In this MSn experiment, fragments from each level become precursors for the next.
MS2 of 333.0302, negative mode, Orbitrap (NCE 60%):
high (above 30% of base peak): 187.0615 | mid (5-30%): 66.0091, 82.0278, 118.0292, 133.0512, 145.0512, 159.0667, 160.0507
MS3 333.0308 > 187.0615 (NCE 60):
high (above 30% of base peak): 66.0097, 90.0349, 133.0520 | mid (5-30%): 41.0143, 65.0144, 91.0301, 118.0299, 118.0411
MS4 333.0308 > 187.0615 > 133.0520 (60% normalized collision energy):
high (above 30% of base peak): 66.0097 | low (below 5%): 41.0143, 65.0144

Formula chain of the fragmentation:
C15H11Cl2N4O- -(C6H4Cl2)-> C9H7N4O- -(C3H2O)-> C6H5N4-
Question: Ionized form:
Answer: [M-H]-
Question: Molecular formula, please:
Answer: C15H12Cl2N4O
Question: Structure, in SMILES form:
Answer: O=C1CCCC2=C1C(c1ccc(Cl)cc1Cl)n1ncnc1N2
